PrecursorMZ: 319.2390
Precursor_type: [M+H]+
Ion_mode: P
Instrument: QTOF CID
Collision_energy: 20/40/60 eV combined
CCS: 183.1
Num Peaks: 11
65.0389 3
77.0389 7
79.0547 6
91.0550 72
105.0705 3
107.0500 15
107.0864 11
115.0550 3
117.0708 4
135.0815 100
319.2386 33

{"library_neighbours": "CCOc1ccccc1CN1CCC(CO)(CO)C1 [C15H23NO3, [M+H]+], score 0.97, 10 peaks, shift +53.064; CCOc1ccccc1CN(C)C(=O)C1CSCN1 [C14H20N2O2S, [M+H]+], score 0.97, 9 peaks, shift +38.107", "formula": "C19H30N2O2", "smiles": "CCOc1ccccc1CN(C)CC(=O)NCC1CCCCC1", "name": "N-(cyclohexylmethyl)-2-{[(2-ethoxyphenyl)methyl](methyl)amino}acetamide"}
